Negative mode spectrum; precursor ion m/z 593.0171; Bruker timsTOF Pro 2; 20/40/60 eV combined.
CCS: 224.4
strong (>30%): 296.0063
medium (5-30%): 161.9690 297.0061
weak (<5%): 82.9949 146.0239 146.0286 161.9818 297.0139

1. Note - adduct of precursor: [2M-H]-
2. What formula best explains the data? C12H11NO4S2
3. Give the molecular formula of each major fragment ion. 296.0063 C12H10NO4S2-; 161.9690 C4H4NO2S2-
4. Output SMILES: O=C(O)c1ccc(CNS(=O)(=O)c2cccs2)cc1
